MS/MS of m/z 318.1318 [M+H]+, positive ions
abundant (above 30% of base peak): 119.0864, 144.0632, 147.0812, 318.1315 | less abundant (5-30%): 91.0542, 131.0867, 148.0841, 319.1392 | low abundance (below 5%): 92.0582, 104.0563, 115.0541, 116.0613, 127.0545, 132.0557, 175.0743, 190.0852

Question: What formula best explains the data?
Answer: C15H18F3NO3
Question: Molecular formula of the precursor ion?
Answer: C15H19F3NO3+
Question: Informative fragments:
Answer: 91.0542 = benzyl/tropylium
Question: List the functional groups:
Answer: amide, alcohol, benzene ring, trifluoromethyl
Question: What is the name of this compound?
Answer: 5,6-dimethyl-N-(4,4,4-trifluoro-3-hydroxybutyl)-2,3-dihydro-1-benzofuran-2-carboxamide
Question: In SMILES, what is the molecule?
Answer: Cc1cc2c(cc1C)OC(C(=O)NCCC(O)C(F)(F)F)C2
Question: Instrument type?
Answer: Bruker timsTOF Pro 2
Question: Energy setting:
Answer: 20/40/60 eV combined
Question: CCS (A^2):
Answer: 171.9
